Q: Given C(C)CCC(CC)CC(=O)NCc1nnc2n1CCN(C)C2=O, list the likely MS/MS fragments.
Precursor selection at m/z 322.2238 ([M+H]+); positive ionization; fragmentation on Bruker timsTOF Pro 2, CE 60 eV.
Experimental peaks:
153.078  100% [C6H9N4O+]
96.020  46% [C3H2N3O+]
180.088  14% [C7H10N5O+]
96.056  13% [C4H6N3+]
128.083  12%
165.079  12% [C7H9N4O+]
111.056  11%
166.086  10%
98.071  6%
126.067  4%
110.059  3% [C6H8NO+]
151.063  3%
